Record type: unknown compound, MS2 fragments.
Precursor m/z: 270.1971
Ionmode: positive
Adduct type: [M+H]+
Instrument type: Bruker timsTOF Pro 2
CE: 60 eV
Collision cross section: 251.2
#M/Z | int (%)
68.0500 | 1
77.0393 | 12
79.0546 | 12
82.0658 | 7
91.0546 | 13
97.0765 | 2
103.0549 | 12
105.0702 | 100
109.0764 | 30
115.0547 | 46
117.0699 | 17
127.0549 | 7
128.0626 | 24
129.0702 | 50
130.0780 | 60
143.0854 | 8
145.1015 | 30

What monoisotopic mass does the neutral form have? 269.1892
Assign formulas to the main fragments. 145.1015 C11H13+, 130.0780 C10H10+, 129.0702 C10H9+, 128.0626 C10H8+, 117.0699 C9H9+, 115.0547 C9H7+, 109.0764 C6H9N2+, 105.0702 C8H9+
What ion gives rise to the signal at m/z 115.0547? C9H7+
Loss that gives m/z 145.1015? C6H11N3
Which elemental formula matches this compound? C17H23N3
Rings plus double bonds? 8
Substructures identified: secondary amine; benzene ring; pyrazole
Any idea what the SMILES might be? Cc1ccc2c(c1)C(NCc1c(C)n[nH]c1C)CCC2
Compound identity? (1R)-N-[(3,5-dimethyl-1H-pyrazol-4-yl)methyl]-7-methyl-1,2,3,4-tetrahydronaphthalen-1-amine
